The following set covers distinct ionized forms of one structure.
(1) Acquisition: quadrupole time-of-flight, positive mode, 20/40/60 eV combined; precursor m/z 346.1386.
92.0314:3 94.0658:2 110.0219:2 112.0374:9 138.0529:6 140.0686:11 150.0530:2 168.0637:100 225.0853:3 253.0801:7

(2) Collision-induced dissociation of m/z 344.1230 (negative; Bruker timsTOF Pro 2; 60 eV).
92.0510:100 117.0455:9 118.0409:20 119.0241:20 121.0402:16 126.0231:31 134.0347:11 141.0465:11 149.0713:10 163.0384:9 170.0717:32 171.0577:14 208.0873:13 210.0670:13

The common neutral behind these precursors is 345.1313 from 346.1386 as [M+H]+; 345.1303 from 344.1230 as [M-H]-.
Based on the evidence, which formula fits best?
C15H18F3N3O3
Peak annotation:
from the [M-H]- precursor, 171.0577 C7H8FN2O2-; 170.0717 C10H8N3-; 149.0713 C8H9N2O-; 121.0402 C6H5N2O-; 92.0510 C6H6N-
Output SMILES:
O=C(CNC(=O)C1COCCN1CC(F)(F)F)Nc1ccccc1
Name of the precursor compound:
N-phenyl-2-{[4-(2,2,2-trifluoroethyl)morpholin-3-yl]formamido}acetamide
